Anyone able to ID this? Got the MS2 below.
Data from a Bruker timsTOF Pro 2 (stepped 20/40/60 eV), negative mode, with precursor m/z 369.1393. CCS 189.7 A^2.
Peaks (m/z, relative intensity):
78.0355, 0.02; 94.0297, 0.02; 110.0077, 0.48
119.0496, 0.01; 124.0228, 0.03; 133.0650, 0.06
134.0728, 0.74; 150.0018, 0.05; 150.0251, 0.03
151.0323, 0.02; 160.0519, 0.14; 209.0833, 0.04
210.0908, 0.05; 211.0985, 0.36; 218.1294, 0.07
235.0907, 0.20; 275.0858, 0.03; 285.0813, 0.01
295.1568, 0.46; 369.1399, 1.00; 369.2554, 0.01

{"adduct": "[M-H]-", "neutral_mass": "370.1463", "precursor_ion": "C19H21N4O2S-", "fragments": "235.0907 C12H15N2OS-, 218.1294 C12H16N3O-, 160.0519 C8H6N3O-, 134.0728 C7H8N3-, 110.0077 C5H4NS-", "formula": "C19H22N4O2S", "rdbe": "11", "groups": "amide, nitrile, thioether, pyridine", "smiles": "Cc1c(C#N)c(NC(=O)CSc2ccccn2)n(CC2CCCO2)c1C", "name": "N-{3-cyano-4,5-dimethyl-1-[(oxolan-2-yl)methyl]-1H-pyrrol-2-yl}-2-(pyridin-2-ylsulfanyl)acetamide"}
